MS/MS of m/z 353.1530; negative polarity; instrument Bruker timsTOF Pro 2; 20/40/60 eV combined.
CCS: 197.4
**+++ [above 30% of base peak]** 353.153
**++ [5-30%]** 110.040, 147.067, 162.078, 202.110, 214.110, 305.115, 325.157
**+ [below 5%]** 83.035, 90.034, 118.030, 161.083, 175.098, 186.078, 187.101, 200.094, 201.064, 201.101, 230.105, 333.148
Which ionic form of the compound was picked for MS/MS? [M-H]-. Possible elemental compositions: C18H19FN6O (-0.5 ppm), C18H27FN2S2 (+0.9 ppm), C12H24ClF5N4 (-1.9 ppm); 60 CHNOPSFCl formulas within 10 ppm. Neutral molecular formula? C18H19FN6O. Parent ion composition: C18H18FN6O-. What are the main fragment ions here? 325.157 C17H18FN6-; 305.115 C16H13N6O-; 214.110 C11H12N5-; 202.110 C10H12N5-; 200.094 C10H10N5-; 162.078 C7H8N5-; 147.067 C7H7N4-; 110.040 C6H5FN-. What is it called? 3-({5-ethyl-[1,2,4]triazolo[1,5-a]pyrimidin-7-yl}amino)-1-(2-fluorophenyl)piperidin-2-one. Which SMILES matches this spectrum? c1nc2nc(CC)cc(NC3CCCN(c4ccccc4F)C3=O)n2n1.
